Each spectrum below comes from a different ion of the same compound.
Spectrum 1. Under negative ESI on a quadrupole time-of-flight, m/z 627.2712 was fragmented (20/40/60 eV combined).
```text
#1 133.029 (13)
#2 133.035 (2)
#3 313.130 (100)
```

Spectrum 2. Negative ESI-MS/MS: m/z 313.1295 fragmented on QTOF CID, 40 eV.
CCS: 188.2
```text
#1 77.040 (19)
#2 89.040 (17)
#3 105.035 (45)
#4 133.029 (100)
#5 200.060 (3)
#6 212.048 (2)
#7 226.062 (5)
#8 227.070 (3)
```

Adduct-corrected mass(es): 314.1392 from 627.2712 as [2M-H]-; 314.1368 from 313.1295 as [M-H]-.
Composition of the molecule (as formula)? C16H18N4O3
Fragmentation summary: from the [M-H]- precursor, 226.062 C12H8N3O2-, 133.029 C8H5O2-, 105.035 C7H5O-, 89.040 C7H5-
Structure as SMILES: CN(C)CCn1ccc(NC(=O)c2coc3cc(O)ccc23)n1
